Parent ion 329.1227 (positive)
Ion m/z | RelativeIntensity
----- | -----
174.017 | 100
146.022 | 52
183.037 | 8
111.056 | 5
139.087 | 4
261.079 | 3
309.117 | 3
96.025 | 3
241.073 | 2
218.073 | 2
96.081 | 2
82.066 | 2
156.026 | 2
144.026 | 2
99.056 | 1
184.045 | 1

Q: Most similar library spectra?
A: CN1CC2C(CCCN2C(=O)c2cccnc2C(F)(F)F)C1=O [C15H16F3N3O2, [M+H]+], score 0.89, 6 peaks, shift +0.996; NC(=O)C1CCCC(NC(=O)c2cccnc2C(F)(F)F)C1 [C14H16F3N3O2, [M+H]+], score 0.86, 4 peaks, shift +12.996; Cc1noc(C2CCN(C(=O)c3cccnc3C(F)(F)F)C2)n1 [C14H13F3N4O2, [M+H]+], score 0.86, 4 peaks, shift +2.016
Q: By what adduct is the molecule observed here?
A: [M+H]+
Q: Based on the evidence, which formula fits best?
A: C14H15F3N4O2
Q: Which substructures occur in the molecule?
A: amide; urea; pyridine; piperidine; trifluoromethyl
Q: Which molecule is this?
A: (3aR,7aS)-1-methyl-5-[2-(trifluoromethyl)pyridine-3-carbonyl]-octahydro-1H-imidazo[4,5-c]pyridin-2-one
Q: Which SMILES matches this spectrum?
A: CN1C(=O)NC2CN(C(=O)c3cccnc3C(F)(F)F)CCC21
Q: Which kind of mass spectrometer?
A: Bruker timsTOF Pro 2
Q: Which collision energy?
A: 40 eV
Q: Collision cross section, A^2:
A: 165.4
